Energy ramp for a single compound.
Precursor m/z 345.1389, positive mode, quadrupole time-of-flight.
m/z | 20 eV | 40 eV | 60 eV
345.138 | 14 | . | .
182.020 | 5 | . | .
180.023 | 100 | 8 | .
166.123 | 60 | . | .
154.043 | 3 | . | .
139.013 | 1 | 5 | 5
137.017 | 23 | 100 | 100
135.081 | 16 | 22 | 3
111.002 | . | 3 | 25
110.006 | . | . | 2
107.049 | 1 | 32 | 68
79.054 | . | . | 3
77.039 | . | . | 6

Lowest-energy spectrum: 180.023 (C7H6N3OS+) on top. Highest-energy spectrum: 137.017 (C6H5N2S+) on top.
{"adduct": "[M+H]+", "fragments": "180.023 C7H6N3OS+; 166.123 C10H16NO+; 137.017 C6H5N2S+; 135.081 C9H11O+; 107.049 C7H7O+", "formula": "C17H20N4O2S", "smiles": "CC(Cc1ccc(O)cc1)N(C)C(=O)NCc1cn2ccsc2n1", "name": "1-[1-(4-hydroxyphenyl)propan-2-yl]-3-({imidazo[2,1-b][1,3]thiazol-6-yl}methyl)-1-methylurea"}
